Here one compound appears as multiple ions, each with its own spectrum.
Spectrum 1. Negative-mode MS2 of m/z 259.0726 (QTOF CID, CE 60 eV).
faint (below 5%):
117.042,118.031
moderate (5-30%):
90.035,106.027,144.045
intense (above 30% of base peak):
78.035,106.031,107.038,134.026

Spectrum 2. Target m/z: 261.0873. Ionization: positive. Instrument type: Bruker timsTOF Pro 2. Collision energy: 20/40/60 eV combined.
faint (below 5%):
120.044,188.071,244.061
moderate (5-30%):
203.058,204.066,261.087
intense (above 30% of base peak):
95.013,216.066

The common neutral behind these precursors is 260.0799 from 259.0726 as [M-H]-, 260.0800 from 261.0873 as [M+H]+.
Formula: C13H12N2O4
Fragments: from the [M+H]+ precursor, 216.066 C12H10NO3+, 204.066 C11H10NO3+, 203.058 C11H9NO3+, 95.013 C5H3O2+
Smiles: NC(=O)COc1ccc(NC(=O)c2ccoc2)cc1
Name: N-[4-(carbamoylmethoxy)phenyl]furan-3-carboxamide
